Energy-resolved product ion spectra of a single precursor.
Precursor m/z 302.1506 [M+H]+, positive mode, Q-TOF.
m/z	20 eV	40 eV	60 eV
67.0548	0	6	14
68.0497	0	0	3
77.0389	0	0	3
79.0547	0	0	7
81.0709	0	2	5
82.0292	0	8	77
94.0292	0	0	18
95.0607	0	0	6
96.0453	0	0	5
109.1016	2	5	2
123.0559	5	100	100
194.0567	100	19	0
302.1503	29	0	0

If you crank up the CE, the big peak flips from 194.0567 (C8H8N3O3+) to 123.0559 (C6H7N2O+).
- Assigned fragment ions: 194.0567 C8H8N3O3+, 123.0559 C6H7N2O+, 94.0292 C5H4NO+, 82.0292 C4H4NO+, 67.0548 C5H7+
- Anyone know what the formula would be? C16H19N3O3
- Compound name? N-[2-(cyclohex-1-en-1-yl)ethyl]-2-{2-oxo-2H,3H-[1,3]oxazolo[4,5-b]pyridin-3-yl}acetamide
- What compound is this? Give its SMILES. O=C(Cn1c(=O)oc2cccnc21)NCCC1=CCCCC1
